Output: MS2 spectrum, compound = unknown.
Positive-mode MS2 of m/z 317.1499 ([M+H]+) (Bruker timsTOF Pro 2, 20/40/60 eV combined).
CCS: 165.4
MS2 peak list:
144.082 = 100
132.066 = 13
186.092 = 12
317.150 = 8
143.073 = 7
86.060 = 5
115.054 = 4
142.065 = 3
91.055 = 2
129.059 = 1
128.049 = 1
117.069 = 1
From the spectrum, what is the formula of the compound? C17H20N2O4
SMILES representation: Cc1cccc2c(CCC(=O)N3CCOC(C(=O)O)C3)c[nH]c12
Which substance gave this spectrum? 4-[3-(7-methyl-1H-indol-3-yl)propanoyl]morpholine-2-carboxylic acid
